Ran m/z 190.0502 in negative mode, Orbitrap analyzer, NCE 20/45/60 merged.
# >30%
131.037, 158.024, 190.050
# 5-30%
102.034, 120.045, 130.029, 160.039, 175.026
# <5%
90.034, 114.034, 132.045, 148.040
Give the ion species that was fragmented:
[M-H]-
Which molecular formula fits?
C10H9NO3
Give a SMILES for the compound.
COC(=O)c1c[nH]c2ccc(O)cc12
Which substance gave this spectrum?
Methyl 5-hydroxy-1H-indole-3-carboxylate
Reported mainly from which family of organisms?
Thorectidae
